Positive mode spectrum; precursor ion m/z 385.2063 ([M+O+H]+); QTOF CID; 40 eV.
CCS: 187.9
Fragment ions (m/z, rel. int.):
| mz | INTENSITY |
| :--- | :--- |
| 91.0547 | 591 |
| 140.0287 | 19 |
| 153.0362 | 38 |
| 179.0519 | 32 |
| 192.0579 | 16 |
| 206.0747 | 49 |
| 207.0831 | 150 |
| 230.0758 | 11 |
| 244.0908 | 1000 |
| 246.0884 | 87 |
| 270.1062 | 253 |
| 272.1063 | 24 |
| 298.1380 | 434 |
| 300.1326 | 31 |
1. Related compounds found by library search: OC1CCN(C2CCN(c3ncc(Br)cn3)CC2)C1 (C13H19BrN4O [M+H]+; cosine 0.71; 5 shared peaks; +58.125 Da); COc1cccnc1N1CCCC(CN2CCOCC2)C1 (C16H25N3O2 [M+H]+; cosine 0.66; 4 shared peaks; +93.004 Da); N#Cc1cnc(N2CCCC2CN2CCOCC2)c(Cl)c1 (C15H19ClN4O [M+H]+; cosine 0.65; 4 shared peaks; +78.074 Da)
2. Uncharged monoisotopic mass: 368.2035
3. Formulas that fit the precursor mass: C21H28N4S (+1.7 ppm), C15H30F2N4O2S (-4.5 ppm), C13H24F4N8 (-5.2 ppm), C17H30F2O6 (+8.3 ppm); 48 CHNOPSFCl formulas within 10 ppm
4. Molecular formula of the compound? C21H28N4S
5. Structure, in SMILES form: c1ccc(CSc2cncc(N3CCCC(N4CCCC4)CC3)n2)cc1
